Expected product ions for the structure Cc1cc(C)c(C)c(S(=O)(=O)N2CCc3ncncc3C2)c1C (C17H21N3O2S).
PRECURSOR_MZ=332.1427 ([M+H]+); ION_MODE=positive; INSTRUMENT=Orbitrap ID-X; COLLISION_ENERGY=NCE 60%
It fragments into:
107.0600 100 C6H7N2+
108.0679 56 C6H8N2+
134.0710 39 C7H8N3+
80.0491 17
120.0553 7 C6H6N3+
135.0788 5 C7H9N3+
53.0384 4
133.1009 4 C10H13+
